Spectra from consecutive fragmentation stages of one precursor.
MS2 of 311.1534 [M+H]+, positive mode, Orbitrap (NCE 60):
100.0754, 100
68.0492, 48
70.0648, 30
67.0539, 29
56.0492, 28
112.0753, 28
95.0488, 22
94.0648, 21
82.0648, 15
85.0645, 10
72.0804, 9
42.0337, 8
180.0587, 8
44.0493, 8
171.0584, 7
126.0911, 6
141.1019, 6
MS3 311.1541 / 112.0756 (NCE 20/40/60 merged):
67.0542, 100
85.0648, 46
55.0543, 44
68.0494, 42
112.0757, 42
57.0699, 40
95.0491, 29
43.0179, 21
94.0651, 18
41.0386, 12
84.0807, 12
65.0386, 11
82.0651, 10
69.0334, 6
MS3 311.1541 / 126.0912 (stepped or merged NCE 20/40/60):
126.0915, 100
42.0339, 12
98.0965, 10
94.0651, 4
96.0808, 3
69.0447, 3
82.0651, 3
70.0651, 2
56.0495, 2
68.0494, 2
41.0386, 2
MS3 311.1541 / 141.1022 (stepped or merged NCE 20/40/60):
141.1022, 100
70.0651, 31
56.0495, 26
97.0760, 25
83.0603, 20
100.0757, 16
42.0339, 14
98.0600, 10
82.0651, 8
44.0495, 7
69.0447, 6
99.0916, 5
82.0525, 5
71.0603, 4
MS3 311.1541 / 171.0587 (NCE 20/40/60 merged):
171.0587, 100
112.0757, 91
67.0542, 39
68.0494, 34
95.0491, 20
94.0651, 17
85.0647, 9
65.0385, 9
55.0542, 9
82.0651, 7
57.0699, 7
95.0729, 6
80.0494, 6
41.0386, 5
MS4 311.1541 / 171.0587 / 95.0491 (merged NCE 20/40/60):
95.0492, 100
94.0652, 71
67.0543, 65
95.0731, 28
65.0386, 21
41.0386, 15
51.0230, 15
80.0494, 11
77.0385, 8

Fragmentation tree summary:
C14H23N4O2S+, minus C8H13N3OS gives C6H10NO+
C14H23N4O2S+, minus C7H11N3OS gives C7H12NO+
C14H23N4O2S+, minus C7H10N2OS gives C7H13N2O+
C14H23N4O2S+, minus C7H12N2O gives C7H11N2OS+, minus CH4N2S gives C6H7O+
{"formula": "C14H22N4O2S", "smiles": "C1CC(c2nsc(N3CC(N4CCOCC4)C3)n2)CCO1"}
